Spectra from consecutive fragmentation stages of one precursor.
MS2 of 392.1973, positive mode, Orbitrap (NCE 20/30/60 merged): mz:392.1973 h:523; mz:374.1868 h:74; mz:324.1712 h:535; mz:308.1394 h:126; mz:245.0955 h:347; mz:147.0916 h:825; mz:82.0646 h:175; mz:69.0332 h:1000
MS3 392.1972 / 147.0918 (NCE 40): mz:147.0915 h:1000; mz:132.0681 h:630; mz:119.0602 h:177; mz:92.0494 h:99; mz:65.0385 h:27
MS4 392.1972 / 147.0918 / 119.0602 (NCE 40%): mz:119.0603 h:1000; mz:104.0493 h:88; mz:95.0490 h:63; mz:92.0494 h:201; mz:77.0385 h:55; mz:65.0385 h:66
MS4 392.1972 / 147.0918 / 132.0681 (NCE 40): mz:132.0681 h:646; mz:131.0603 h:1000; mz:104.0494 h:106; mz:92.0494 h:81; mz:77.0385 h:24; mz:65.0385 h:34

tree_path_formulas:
C23H26N3O3+, minus C14H15NO3 gives C9H11N2+, minus C2H4 gives C7H7N2+
C23H26N3O3+, minus C14H15NO3 gives C9H11N2+, minus CH3 gives C8H8N2+
The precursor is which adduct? [M+H]+. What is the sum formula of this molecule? C23H25N3O3. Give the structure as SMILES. CCC1=Nc2ccccc2N=C(NC(=O)C2CC2)C1c1ccc(OC)c(OC)c1.
